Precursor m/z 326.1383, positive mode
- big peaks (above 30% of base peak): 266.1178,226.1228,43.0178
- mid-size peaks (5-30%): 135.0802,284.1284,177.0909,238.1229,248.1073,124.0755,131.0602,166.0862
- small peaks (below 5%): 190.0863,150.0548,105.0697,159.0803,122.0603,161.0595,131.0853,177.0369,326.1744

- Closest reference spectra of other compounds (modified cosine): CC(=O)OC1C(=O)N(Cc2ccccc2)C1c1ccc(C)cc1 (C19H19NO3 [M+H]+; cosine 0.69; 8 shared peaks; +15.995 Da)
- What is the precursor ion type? [M+H]+
- Formula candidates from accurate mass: C11H23N3O6S (+0.8 ppm), C19H19NO4 (-1.2 ppm), C13H20N5O3P (+2.0 ppm), C12H21F6NS (+3.5 ppm), C13H25Cl2N3O2 (-4.2 ppm); 24 CHNOPSFCl formulas within 5 ppm
- Proposed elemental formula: C19H19NO4
- Precursor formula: C19H20NO4+
- Hydrogen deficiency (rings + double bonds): 11
- Structural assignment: C1(c2ccc(C)cc2)C(OC(C)=O)C(=O)N1c1ccc(OC)cc1
- MS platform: Orbitrap ID-X
- Energy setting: NCE 20
